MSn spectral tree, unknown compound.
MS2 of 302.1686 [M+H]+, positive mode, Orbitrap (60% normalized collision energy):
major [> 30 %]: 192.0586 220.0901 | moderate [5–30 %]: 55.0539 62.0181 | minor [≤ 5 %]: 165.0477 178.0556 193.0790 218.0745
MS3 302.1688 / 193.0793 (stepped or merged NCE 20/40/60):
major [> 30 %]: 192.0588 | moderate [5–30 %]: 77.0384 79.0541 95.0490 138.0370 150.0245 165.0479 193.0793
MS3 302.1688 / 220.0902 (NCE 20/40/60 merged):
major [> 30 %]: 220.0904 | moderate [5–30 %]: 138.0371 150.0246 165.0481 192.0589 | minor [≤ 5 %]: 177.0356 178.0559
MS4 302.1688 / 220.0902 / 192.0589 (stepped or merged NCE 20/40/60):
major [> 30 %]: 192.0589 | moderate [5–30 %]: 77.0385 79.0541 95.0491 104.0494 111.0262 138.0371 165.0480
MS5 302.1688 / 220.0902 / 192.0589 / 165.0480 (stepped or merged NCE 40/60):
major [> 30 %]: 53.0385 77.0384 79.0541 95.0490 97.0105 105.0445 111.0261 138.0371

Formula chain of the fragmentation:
C17H24N3S+, minus C6H10 gives C11H14N3S+, minus C2H4 gives C9H10N3S+, minus CHN gives C8H9N2S+
Q: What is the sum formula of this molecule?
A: C17H23N3S
Q: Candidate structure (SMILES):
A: CN(c1ncnc2sc3c(c12)CCCC3)C1CCCCC1
Q: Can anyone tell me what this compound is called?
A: GNF-Pf-4654
